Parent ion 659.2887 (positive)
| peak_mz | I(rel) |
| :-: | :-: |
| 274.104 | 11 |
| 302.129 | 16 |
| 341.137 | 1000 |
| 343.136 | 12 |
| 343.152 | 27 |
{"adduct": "[2M+Na]+", "neutral_mass": "318.1492", "formula": "C16H19FN4O2", "instrument": "Bruker timsTOF Pro 2", "collision_energy": "40 eV", "ccs": "256.9"}
